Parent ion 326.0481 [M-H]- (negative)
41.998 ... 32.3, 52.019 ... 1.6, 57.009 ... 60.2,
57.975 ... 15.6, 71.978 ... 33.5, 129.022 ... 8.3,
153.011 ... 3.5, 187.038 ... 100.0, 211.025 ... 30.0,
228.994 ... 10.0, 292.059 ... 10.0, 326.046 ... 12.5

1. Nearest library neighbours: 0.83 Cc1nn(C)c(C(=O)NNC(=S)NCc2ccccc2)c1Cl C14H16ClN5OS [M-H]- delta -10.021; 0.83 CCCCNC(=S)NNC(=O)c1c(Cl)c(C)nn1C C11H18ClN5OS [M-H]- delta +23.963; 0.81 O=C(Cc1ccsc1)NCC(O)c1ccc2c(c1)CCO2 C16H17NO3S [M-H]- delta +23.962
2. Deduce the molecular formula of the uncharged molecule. C12H14ClN5O2S
3. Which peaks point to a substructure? 41.998 = cyanate
4. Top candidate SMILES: Cc1c(Cl)c(C(=O)NNC(=S)NCc2ccco2)nn1C
5. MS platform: Orbitrap ID-X, MSn scans merged into one pseudo-MS2
6. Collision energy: merged NCE 20/30/40/60
